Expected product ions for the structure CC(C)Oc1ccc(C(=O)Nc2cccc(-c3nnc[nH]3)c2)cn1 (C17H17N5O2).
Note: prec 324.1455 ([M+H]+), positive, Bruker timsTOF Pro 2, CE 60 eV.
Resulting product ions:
strong (>30%): 161.0829 [C8H9N4+] 134.0722 122.0247 [C6H4NO2+] 119.0608 [C7H7N2+] 94.0292 [C5H4NO+]
medium (5-30%): 144.0563 [C8H6N3+] 107.0612 106.0655 [C7H8N+] 92.0502 [C6H6N+] 90.0339 [C6H4N+]
weak (<5%): 133.0770 [C8H9N2+] 132.0687 [C8H8N2+] 120.0577 118.0536 [C7H6N2+] 117.0463 [C7H5N2+] 93.0587 [C6H7N+] 89.0386 78.0361 [C5H4N+]
